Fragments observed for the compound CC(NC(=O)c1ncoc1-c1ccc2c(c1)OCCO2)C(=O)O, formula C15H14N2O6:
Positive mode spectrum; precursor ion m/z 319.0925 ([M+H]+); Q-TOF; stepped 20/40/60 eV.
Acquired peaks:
STRONG [> 30 %]	147.045	163.040	174.055 [C10H8NO2+]	230.045 [C12H8NO4+]
MEDIUM [5–30 %]	107.013 [C6H3O2+]	135.045 [C8H7O2+]	148.042 [C8H6NO2+]	202.050 [C11H8NO3+]	273.087 [C14H13N2O4+]
WEAK [≤ 5 %]	91.055 [C7H7+]	102.035	146.061 [C9H8NO+]	159.032 [C9H5NO2+]	175.040	319.093 [C15H15N2O6+]
Collision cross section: 168.3
